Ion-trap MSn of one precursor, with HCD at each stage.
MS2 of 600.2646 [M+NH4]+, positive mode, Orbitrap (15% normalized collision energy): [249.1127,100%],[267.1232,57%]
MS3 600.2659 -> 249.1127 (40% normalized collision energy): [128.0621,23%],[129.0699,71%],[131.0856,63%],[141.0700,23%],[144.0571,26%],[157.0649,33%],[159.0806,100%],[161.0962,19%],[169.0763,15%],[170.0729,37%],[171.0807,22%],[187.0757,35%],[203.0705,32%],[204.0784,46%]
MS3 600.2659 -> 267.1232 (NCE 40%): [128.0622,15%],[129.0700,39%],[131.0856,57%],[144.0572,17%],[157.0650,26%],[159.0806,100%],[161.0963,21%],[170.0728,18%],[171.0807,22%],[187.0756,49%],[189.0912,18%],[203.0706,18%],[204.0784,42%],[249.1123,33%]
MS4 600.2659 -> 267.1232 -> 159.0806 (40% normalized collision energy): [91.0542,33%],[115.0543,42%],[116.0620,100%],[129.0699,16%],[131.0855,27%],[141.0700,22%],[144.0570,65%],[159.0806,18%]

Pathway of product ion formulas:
C28H42NO13+ -(C14H25NO9)-> C14H17O4+
C28H42NO13+ -(C14H23NO8)-> C14H19O5+ -(C3H8O4)-> C11H11O+
Which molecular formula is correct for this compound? C28H38O13
Which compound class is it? Lignan glycosides
Structure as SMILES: COc1cc2c(c(OC)c1OC1OC(CO)C(O)C(O)C1O)CC(CO)C(CO)C2c1cc(OC)c(O)c(OC)c1
